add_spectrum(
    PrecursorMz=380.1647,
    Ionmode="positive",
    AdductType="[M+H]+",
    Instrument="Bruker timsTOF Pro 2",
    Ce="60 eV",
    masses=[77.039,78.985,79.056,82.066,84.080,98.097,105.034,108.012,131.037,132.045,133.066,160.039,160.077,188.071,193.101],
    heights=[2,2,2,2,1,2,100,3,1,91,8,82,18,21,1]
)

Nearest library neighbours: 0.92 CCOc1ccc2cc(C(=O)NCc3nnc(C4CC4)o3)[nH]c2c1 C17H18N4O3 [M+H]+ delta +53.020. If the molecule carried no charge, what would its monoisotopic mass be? 379.1566. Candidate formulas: C12H24F3N3O7 (+2.1 ppm), C16H30NO5PS (-2.1 ppm), C18H25N3O4S (+2.2 ppm), C13H23F2N7O2S (-7.3 ppm); 84 CHNOPSFCl formulas within 10 ppm. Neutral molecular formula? C18H25N3O4S. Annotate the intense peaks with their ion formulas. 188.071 C11H10NO2+, 160.077 C10H10NO+, 160.039 C9H6NO2+, 132.045 C8H6NO+, 105.034 C7H5O+. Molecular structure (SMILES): CCOc1ccc2cc(C(=O)N3CCC(CNS(C)(=O)=O)CC3)[nH]c2c1.
